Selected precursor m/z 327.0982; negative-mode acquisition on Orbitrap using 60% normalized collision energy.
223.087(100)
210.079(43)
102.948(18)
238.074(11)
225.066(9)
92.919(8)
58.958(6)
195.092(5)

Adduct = [M-H]-
Candidate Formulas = C17H16N2O5 (-1.4 ppm), C8H18F2N8S2 (-2.8 ppm), C10H21FN4O3S2 (+4.8 ppm); 33 CHNOPSFCl formulas within 5 ppm
Formula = C17H16N2O5
Precursor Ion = C17H15N2O5-
Fragments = 223.087 C14H11N2O-
Class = Diazanaphthalenes / Naphthyridines
Smiles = COc1cc2nc(O)c3c(C)nc(C)c(C(=O)O)c3c2cc1OC
